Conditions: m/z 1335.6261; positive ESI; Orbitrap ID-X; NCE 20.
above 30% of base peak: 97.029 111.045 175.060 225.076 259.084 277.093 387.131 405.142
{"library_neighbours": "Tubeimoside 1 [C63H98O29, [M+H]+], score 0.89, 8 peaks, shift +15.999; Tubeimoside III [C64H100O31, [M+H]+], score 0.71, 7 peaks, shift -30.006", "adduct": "[M+H]+", "formula": "C63H98O30", "precursor_ion": "C63H99O30+", "fragments": "175.060 C7H11O5+, 97.029 C5H5O2+", "rdbe": "15", "class": "Prenol lipids / Triterpenoids", "np_class": "Terpenoids; Triterpenoids; Oleanane triterpenoids", "smiles": "C1(CO)OC2OC3C(O)CC4(C)C(CCC5(C)C4CC=C4C6CC(C)(C)CCC6(C(=O)OC6OCC(O)C(O)C6OC6OC(C)C(OC(=O)CC(C)(O)CC(=O)OC7COC(OC2C(O)C1O)C(O)C7O)C(OC1OCC(O)C(O)C1O)C6O)C(O)CC45C)C3(C)CO", "name": "Tubeimoside II"}
